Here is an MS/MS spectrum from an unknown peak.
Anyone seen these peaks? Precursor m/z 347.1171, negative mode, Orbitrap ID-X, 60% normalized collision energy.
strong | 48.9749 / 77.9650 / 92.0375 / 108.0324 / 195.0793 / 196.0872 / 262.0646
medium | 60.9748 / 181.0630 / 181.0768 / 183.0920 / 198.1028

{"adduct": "[M-H]-", "precursor_ion": "C16H19N4O3S-", "fragments": "262.0646 C12H12N3O2S-, 92.0375 C5H4N2-, 48.9749 HOS-", "formula": "C16H20N4O3S", "smiles": "N(C(=O)NC(C)C)S(=O)(=O)c1cnccc1Nc1cccc(C)c1", "name": "Torasemide"}
